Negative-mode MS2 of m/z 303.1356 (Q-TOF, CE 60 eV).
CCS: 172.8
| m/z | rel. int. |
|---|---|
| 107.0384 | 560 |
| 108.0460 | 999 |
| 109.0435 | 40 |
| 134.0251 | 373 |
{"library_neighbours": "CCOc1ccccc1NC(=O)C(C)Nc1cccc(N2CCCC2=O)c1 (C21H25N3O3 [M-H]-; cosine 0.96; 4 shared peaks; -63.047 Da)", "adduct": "[M-H]-", "neutral_mass": "304.1423", "formula": "C16H20N2O4", "fragments": "134.0251 C7H4NO2-; 108.0460 C6H6NO-; 107.0384 C6H5NO-", "groups": "amide; lactam; benzene ring", "smiles": "O=C1CC(C(=O)Nc2ccccc2OC2CCOC2)CCN1"}
